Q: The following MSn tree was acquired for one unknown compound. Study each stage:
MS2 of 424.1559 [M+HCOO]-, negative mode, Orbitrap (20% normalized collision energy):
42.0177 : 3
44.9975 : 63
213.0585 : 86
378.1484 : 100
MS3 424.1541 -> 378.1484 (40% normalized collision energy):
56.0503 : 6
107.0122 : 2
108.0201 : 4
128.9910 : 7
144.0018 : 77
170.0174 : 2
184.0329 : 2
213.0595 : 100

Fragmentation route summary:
C19H24ClFN5O3- -(CH2O2)-> C18H22ClFN5O-
1. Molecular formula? C18H23ClFN5O
2. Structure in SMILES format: CC(C)Cn1cc(NC(=O)N2CCN(c3ccc(F)cc3Cl)CC2)cn1
